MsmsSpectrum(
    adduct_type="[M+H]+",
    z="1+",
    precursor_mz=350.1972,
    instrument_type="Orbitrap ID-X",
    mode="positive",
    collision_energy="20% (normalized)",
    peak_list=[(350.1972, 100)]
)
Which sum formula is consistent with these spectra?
C20H23N5O
Which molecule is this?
2-[4-(2-cyclopropyl-6-ethylpyrimidin-4-yl)piperazin-1-yl]-1,3-benzoxazole
Proposed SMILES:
CCc1cc(N2CCN(c3nc4ccccc4o3)CC2)nc(C2CC2)n1
